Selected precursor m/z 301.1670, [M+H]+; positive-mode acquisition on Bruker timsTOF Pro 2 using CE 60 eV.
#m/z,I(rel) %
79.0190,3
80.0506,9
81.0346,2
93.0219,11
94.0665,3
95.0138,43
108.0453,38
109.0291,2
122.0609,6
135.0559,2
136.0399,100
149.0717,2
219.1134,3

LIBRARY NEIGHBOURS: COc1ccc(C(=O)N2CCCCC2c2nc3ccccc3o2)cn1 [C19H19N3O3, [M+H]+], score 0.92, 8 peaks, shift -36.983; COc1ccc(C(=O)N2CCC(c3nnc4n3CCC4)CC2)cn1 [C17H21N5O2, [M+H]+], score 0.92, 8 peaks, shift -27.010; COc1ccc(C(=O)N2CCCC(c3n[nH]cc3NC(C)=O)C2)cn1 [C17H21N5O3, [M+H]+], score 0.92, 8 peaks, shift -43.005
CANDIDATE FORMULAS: C14H25N2O3P (-1.9 ppm), C16H20N4O2 (+3.7 ppm), C16H28OS2 (+5.2 ppm); 25 CHNOPSFCl formulas within 10 ppm
FORMULA: C16H20N4O2
FRAGMENTS: 219.1134 C12H15N2O2+, 136.0399 C7H6NO2+, 108.0453 C6H6NO+, 80.0506 C5H6N+, 79.0190 C5H3O+
SMILES: COc1ccc(C(=O)N2CCCC2Cn2ccnc2C)cn1
